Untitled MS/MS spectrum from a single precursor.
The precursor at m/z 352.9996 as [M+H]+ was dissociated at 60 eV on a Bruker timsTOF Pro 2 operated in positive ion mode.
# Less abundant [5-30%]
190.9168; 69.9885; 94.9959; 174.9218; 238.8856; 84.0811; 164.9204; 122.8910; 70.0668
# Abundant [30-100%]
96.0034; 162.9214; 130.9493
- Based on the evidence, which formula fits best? C11H17BrN2O2S2
- Detected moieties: secondary amine; sulfonamide; pyrrolidine; thiophene; aryl bromide
- Connectivity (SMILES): CNCC1CCCN1S(=O)(=O)c1cc(C)c(Br)s1
